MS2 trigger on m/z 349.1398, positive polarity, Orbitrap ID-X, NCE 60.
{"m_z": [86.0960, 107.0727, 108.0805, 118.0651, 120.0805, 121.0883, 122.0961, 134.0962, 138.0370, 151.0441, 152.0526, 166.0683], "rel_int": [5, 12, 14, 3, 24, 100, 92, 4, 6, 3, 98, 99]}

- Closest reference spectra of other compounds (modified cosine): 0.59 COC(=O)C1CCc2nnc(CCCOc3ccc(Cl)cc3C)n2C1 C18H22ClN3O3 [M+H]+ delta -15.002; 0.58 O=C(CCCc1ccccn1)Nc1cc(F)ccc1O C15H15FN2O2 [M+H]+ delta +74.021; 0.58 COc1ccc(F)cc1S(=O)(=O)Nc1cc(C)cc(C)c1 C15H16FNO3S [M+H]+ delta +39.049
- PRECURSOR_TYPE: [M+H]+
- Molecular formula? C18H24N2OS2
- Formula, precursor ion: C18H25N2OS2+
- Determine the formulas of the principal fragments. 166.0683 C9H12NS+; 152.0526 C8H10NS+; 121.0883 C8H11N+
- Structural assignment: CN(C)c1ccc(SCOCSc2ccc(N(C)C)cc2)cc1
